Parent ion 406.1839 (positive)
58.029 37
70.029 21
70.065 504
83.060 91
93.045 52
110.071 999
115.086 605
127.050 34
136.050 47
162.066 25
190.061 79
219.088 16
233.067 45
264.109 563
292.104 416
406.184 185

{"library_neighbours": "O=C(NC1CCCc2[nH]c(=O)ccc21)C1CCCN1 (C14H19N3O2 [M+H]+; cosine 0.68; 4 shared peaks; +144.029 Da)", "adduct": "[M+H]+", "formula": "C17H23N7O5", "precursor_ion": "C17H24N7O5+", "fragments": "292.104 C12H14N5O4+; 264.109 C11H14N5O3+; 115.086 C5H11N2O+; 110.071 C5H8N3+; 70.065 C4H8N+", "diagnostic_ions": "110.071 = histidine immonium, 70.065 = pyrrolinium (proline/pyrrolidine immonium)", "class": "Organic acids and derivatives > Carboxylic acids and derivatives > Amino acids, peptides, and analogues", "smiles": "CN1C(=O)CC(C(=O)NC(Cc2cnc[nH]2)C(=O)N2CCCC2C(N)=O)NC1=O", "name": "Taltirelin", "instrument": "Orbitrap ID-X", "collision_energy": "merged NCE 20/30/60"}
